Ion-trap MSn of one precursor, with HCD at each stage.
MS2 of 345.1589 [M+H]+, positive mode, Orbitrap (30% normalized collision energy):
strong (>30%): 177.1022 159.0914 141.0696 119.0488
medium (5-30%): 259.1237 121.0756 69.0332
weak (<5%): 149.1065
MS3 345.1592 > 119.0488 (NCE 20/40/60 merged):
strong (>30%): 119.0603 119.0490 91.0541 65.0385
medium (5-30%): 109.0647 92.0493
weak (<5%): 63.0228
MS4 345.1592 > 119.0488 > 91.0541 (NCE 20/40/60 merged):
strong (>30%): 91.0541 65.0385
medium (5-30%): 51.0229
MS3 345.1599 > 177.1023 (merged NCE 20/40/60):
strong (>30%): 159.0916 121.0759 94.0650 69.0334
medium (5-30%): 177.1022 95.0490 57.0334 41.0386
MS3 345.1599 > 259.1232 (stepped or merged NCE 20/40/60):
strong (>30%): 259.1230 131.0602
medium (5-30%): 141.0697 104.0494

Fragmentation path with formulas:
C22H21N2O2+ -(C12H8O)-> C10H13N2O+
C22H21N2O2+ -(C4H6O2)-> C18H15N2+
1. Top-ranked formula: C22H20N2O2
2. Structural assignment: c1cccc2c1NC(=O)C(C)CN2C(=O)Cc1cccc2ccccc12
